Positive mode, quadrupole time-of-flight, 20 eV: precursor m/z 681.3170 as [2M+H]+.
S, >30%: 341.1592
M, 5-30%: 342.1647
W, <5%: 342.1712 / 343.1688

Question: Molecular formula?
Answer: C18H20N4O3
Question: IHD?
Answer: 11
